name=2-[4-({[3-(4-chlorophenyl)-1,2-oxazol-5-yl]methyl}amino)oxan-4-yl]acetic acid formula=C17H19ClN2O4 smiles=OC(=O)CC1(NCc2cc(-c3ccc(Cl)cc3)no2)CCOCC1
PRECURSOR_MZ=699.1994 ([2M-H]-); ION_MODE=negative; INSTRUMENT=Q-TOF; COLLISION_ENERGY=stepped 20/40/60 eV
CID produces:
158.082 / 4, 194.082 / 2, 207.033 / 2, 212.093 / 16, 349.097 / 100
